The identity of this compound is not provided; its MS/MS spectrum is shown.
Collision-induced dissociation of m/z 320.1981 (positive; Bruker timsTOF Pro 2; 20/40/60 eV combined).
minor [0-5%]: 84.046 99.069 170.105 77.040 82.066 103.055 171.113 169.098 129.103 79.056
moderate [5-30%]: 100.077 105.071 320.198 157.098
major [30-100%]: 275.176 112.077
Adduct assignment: [M+H]+. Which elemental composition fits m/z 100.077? C5H10NO+. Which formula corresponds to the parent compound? C17H25N3O3. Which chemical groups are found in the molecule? amide, tertiary amine, benzene ring, morpholine. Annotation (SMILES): Cc1ccccc1CN(C)C(=O)CN1CCOC(C)C1C(N)=O.
